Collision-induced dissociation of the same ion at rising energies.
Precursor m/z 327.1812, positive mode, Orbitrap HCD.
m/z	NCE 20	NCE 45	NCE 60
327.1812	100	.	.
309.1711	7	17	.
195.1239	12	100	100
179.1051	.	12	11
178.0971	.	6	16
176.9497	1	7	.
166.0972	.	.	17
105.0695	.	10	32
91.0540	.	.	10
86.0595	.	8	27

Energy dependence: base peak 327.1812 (C18H23N4O2+) at low CE -> 195.1239 (C9H15N4O+) at high CE.
What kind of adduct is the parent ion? [M+H]+
Note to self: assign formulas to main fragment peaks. 309.1711 C18H21N4O+, 195.1239 C9H15N4O+, 179.1051 C9H13N3O+, 178.0971 C9H12N3O+, 166.0972 C8H12N3O+, 105.0695 C8H9+, 86.0595 C4H8NO+
What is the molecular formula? C18H22N4O2
Structure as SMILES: O=C(CCc1ccccc1)NCc1nccc(N2CCOCC2)n1
